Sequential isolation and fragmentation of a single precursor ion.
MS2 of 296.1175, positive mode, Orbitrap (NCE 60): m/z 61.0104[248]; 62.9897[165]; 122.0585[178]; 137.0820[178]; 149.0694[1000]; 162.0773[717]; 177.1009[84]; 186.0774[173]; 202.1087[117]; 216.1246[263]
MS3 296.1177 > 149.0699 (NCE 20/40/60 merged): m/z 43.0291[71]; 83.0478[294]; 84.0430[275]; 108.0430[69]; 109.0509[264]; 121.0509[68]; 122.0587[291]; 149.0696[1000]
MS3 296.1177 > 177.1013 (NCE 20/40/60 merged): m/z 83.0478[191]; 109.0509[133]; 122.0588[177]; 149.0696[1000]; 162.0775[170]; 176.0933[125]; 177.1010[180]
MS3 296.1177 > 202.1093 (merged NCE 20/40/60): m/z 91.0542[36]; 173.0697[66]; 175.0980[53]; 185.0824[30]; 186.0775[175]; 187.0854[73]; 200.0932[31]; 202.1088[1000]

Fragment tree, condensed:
C12H18N5O2S+ -(C6H11O2S)-> C6H7N5+
C12H18N5O2S+ -(C2H6O2S)-> C10H12N5+
Question: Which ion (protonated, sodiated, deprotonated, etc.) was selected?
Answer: [M+H]+
Question: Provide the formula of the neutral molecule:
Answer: C12H17N5O2S
Question: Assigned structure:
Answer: O=S(C)(=O)C1CN(c2cc(CCC)nc3ncnn23)C1
